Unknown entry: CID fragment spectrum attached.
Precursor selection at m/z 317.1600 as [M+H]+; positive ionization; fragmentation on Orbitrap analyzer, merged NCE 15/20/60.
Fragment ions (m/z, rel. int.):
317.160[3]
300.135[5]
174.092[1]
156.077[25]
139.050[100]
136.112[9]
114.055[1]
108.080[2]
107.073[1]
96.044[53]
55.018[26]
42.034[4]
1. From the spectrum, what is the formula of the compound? C16H20N4O3
2. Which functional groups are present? urea; benzene ring; pyrimidine
3. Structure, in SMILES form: O=C(NCc1cn(C)c(=O)[nH]c1=O)Nc1ccc(CC)c(C)c1
